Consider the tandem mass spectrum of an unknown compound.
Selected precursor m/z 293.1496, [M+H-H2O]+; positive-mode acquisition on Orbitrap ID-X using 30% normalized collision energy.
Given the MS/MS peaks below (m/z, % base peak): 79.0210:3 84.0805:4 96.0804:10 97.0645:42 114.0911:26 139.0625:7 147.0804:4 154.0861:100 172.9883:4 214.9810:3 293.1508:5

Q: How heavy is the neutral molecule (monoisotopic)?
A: 310.1529
Q: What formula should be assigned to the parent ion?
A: C15H21N2O4+
Q: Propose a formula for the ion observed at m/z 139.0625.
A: C7H9NO2+
Q: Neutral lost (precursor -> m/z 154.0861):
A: C7H9NO2
Q: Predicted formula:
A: C15H22N2O5
Q: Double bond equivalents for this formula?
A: 6
Q: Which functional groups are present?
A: alcohol; methoxy; urea; benzene ring
Q: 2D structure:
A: COc1ccc(NC(=O)NCC2(O)CCOCC2)c(OC)c1
